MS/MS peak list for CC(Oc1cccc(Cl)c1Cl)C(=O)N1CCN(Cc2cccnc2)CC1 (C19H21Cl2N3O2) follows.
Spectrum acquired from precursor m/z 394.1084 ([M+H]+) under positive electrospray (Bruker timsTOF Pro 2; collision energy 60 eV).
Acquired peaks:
83.061	99
84.069	183
85.077	43
89.039	55
92.050	877
93.058	527
94.066	999
106.066	47
118.066	94
119.050	49
119.061	136
121.077	119
125.016	348
133.077	157
135.092	155
144.962	107
153.011	77
154.018	414
160.993	40
188.988	93
Collision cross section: 188.1
